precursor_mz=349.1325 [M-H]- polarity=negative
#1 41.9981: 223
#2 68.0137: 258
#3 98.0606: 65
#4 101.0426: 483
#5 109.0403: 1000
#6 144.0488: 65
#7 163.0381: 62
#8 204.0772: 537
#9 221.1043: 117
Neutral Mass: 350.1413
Formula: C16H22N4O3S
Diagnostic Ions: 41.9981 = cyanate
Smiles: Cc1nc(C(=O)N2CCC(NC(=O)C3CCCSC3)C2)cc(=O)[nH]1
Instrument: Orbitrap ID-X
Collision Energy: 60% (normalized)
